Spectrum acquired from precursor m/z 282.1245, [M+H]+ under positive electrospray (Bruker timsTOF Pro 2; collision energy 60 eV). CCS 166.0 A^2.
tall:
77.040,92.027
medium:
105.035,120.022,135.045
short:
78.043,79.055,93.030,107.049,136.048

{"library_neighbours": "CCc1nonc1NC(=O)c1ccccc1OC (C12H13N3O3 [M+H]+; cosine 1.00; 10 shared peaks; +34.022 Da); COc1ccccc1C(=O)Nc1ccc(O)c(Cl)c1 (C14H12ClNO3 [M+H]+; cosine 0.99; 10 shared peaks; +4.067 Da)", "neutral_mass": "281.1164", "candidate_formulas": "C16H15N3O2 (+2.8 ppm), C11H15F4N3O (+7.5 ppm), C9H20FN5S2 (+10.0 ppm); 21 CHNOPSFCl formulas within 10 ppm", "formula": "C16H15N3O2", "rdbe": "11", "smiles": "CCc1cccnc1-c1noc(-c2ccccc2OC)n1"}
